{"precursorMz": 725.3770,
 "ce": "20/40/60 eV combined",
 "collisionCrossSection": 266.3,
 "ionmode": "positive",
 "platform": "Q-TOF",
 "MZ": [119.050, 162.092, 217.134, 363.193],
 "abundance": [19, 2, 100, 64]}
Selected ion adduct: [2M+H]+. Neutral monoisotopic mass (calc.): 362.1855. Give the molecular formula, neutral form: C20H22N6O. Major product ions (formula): 363.193 C20H23N6O+, 217.134 C13H17N2O+, 119.050 C8H7O+. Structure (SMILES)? Cc1ccc(C(=O)N2CCN(Cc3nnnn3-c3ccccc3)CC2)cc1.
